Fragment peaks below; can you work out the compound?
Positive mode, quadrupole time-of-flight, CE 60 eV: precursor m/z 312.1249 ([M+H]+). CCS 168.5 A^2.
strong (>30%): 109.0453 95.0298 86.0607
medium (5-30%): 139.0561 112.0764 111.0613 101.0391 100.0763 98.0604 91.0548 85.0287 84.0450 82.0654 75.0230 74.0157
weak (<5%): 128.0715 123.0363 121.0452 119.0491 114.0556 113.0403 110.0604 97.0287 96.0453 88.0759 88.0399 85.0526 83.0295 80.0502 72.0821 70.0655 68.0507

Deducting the [M+H]+ adduct from the precursor gives 312.1249 - 1.0073 = 311.1176 Da.
Mass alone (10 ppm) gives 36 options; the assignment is C15H18FNO5, error +2.3 ppm, RDBE 7.
Top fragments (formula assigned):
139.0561 C8H8FO+, loss of C7H11NO4
112.0764 C6H10NO+, loss of C9H9FO4
111.0613 C7H8F+, loss of C8H11NO5
109.0453 C7H6F+, loss of C8H13NO5; fluorobenzyl
98.0604 C5H8NO+, loss of C10H11FO4
95.0298 C6H4F+, loss of C9H15NO5
86.0607 C4H8NO+, loss of C11H11FO4
85.0287 C4H5O2+, loss of C11H14FNO3
75.0230 C6H3+, loss of C9H16FNO5
Matched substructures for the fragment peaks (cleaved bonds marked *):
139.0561 *C(C)Oc1cccc(F)c1
98.0604 *CC1CN(*)CCO1
95.0298 *c1cccc(F)c1
86.0607 *C1CN(*)CCO1
Name: 2-{4-[2-(3-fluorophenoxy)propanoyl]morpholin-2-yl}acetic acid; Formula: C15H18FNO5; SMILES: CC(Oc1cccc(F)c1)C(=O)N1CCOC(CC(=O)O)C1
